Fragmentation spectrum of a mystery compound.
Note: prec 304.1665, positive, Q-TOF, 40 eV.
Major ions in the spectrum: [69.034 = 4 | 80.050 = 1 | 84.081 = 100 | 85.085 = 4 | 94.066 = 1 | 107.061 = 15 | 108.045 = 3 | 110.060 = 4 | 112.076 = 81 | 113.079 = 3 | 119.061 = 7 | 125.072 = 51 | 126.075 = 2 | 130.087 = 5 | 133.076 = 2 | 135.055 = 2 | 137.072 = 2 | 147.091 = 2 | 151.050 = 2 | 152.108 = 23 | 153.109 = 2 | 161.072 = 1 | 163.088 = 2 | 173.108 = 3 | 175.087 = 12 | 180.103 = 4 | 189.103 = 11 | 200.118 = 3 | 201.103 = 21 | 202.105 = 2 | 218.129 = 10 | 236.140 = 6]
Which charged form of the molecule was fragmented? [M+H]+
Deduce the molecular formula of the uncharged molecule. C16H21N3O3
Top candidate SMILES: O=C(Nc1cnccc1CO)C1CCCN(C(=O)C2CC2)C1
